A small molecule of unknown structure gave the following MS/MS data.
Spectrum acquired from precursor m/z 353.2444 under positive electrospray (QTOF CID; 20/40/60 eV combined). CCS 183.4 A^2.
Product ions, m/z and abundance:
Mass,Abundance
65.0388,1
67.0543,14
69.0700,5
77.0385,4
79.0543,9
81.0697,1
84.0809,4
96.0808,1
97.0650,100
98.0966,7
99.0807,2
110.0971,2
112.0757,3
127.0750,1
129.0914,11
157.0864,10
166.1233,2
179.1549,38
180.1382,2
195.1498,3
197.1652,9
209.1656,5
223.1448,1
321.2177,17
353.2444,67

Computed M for [M+H]+: 353.2444 - 1.0073 = 352.2371
Considering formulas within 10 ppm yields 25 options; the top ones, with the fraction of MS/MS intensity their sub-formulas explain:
C19H32N2O4 +2.6 ppm, 100%
C17H29FN6O -4.4 ppm, 84%
C13H33N6O3P +5.5 ppm, 75%
Assigning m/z 157.0864 as C8H13O3+ works for C19H32N2O4; the same peak has no subformula in C17H29FN6O.
Highest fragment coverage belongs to C19H32N2O4, which deviates by +2.6 ppm and has RDBE 5.
The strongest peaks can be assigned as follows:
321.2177 C18H29N2O3+, loss of methanol (CH4O)
197.1652 C11H21N2O+, loss of C8H12O3
179.1549 C11H19N2+, loss of C8H14O4
157.0864 C8H13O3+, loss of C11H20N2O
129.0914 C7H13O2+, loss of C12H20N2O2
98.0966 C6H12N+, loss of C13H21NO4
97.0650 C6H9O+, loss of C13H24N2O3
79.0543 C6H7+, loss of C13H26N2O4
67.0543 C5H7+, loss of C14H26N2O4
Bond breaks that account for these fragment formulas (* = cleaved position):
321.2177 *CC1(C(=O)N2CCC(CN3CCCCC3=O)CC2)CCOCC1
197.1652 *N1CCC(CN2CCCCC2=O)CC1
157.0864 *C(=O)C1(COC)CCOCC1
129.0914 *C1(COC)CCOCC1
The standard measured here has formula C19H32N2O4 and structure COCC1(C(=O)N2CCC(CN3CCCCC3=O)CC2)CCOCC1.
